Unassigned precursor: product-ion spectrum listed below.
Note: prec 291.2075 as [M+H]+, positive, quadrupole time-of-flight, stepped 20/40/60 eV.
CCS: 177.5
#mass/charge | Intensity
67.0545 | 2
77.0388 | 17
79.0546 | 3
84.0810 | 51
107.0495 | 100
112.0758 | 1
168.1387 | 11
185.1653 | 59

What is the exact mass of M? 290.1994. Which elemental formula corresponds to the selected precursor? C17H27N2O2+. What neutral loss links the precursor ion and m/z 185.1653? C7H6O. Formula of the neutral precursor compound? C17H26N2O2. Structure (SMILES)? CC(C)CNC(=O)C1(NCc2ccc(O)cc2)CCCC1.
